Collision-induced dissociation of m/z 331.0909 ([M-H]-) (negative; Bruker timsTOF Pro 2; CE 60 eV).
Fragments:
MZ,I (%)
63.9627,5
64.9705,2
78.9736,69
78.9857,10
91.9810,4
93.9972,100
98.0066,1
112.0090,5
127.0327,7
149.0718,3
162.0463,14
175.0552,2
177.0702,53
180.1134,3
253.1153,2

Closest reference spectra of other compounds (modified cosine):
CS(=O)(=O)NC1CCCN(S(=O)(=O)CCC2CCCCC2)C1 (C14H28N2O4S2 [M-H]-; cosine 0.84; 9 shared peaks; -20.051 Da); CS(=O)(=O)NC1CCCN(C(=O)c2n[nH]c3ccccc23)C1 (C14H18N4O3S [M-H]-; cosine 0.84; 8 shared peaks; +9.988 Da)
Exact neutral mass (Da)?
332.0977
Identify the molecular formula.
C12H20N4O3S2
Which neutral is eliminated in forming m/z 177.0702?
C6H6N2OS
Please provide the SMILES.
s1nc(C)c(C(=O)N2CCCC(NS(C)(=O)=O)C2)c1NC
